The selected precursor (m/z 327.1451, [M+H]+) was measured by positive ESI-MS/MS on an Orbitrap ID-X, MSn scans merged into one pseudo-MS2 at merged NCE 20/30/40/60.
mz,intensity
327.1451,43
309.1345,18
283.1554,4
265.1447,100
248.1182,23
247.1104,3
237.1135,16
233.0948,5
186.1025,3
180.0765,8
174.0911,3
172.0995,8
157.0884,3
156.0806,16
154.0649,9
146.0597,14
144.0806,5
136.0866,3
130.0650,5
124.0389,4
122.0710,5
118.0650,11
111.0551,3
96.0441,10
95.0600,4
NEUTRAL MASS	326.1379
FORMULA	C17H18N4O3
SMILES	Cc1cc(C(=O)O)nc(N2CCCC(C(=O)c3ccccn3)C2)n1
